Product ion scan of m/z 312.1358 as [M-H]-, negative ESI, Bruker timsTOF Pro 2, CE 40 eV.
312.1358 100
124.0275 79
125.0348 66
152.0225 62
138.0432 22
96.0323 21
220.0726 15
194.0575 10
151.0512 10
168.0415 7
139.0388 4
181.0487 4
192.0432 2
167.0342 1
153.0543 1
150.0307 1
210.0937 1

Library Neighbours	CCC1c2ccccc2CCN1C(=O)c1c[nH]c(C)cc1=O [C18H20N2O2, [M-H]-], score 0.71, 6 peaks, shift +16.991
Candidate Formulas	C10H19N9OS (-0.8 ppm), C10H25ClN5O2P (-1.2 ppm), C17H19N3O3 (+1.4 ppm), C12H20ClN7O (+4.1 ppm), C17H19F4N (-7.3 ppm); 35 CHNOPSFCl formulas within 10 ppm
Formula	C17H19N3O3
Fragments	220.0726 C10H10N3O3-, 194.0575 C8H8N3O3-, 181.0487 C7H7N3O3-, 168.0415 C6H6N3O3-, 152.0225 C6H4N2O3-, 125.0348 C5H5N2O2-, 124.0275 C5H4N2O2-, 96.0323 C4H4N2O-
Neutral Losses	C7H8 (toluene) to 220.0726
Smiles	Cn1c(=O)[nH]cc(C(=O)N2CCCC2Cc2ccccc2)c1=O
